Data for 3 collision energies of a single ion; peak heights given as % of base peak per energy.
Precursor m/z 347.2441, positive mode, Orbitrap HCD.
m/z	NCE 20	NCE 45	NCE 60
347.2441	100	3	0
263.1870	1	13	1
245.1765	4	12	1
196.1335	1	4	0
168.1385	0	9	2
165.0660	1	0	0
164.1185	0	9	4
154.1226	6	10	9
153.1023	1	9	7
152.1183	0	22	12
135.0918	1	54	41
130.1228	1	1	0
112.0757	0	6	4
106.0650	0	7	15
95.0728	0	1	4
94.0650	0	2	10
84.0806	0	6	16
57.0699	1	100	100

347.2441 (C19H31N4O2+) rules the low-energy spectrum, and 57.0699 (C4H9+) rules the high-energy one.
- Which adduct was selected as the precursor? [M+H]+
- For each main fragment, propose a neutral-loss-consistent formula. 263.1870 C14H23N4O+, 245.1765 C14H21N4+, 152.1183 C8H14N3+, 135.0918 C8H11N2+, 106.0650 C7H8N+, 84.0806 C5H10N+, 57.0699 C4H9+
- Deduce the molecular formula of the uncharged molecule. C19H30N4O2
- Write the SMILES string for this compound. C1C(C(=O)NCc2cccc(N(C)C)n2)CCCN1C(=O)C(C)(C)C
- Putative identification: N-{[6-(dimethylamino)pyridin-2-yl]methyl}-1-(2,2-dimethylpropanoyl)piperidine-3-carboxamide
